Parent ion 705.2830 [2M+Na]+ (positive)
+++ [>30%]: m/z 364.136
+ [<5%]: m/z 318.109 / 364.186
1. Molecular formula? C15H18F3N5O
2. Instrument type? Bruker timsTOF Pro 2
3. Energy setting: 60 eV
4. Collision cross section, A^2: 251.9
